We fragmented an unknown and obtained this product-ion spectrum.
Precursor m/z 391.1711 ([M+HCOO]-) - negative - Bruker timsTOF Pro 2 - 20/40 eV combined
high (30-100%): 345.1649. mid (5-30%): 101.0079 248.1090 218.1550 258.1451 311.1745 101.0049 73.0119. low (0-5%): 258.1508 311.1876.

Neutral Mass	346.1715
Fragments	345.1649 C19H25N2O2S-; 218.1550 C14H20NO-; 101.0079 C4H5OS-; 73.0119 C3H5S-
Formula	C19H26N2O2S
Rdbe	8
Name	2-{[(3-methyl-1,2-oxazol-5-yl)methyl]sulfanyl}-N-{1-[4-(2-methylpropyl)phenyl]ethyl}acetamide
Smiles	Cc1cc(CSCC(=O)NC(C)c2ccc(CC(C)C)cc2)on1
